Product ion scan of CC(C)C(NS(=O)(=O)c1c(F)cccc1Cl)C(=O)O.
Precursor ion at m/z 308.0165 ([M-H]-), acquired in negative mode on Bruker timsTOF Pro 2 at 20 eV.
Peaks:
mass	abundance %
114.055	4
126.995	4
128.991	16
173.955	3
174.962	4
180.059	4
189.949	6
190.957	6
207.964	23
244.044	36
260.015	100
288.010	8
308.016	10
Ion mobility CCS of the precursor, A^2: 221.5
